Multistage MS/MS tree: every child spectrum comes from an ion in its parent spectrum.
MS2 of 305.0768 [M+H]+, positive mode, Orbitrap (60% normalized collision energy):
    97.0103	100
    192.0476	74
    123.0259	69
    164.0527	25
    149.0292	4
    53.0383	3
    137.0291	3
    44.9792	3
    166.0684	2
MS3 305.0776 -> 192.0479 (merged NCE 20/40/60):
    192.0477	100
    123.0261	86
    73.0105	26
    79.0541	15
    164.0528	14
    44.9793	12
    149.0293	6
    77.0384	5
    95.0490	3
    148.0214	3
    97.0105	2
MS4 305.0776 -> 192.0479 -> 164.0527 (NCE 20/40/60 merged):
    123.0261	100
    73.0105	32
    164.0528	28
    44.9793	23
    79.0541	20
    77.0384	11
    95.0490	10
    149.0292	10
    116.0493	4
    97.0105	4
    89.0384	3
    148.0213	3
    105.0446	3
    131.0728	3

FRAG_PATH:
C15H17N2OS2+ -(C5H7NS)-> C10H10NOS+ -(CO)-> C9H10NS+
Question: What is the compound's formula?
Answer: C15H16N2OS2
Question: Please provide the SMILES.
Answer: CCc1cc2c(cc(C(=O)NCc3cccs3)n2C)s1
Question: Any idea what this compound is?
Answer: 2-ETHYL-4-METHYL-N-[(THIOPHEN-2-YL)METHYL]-4H-THIENO[3,2-B]PYRROLE-5-CARBOXAMIDE
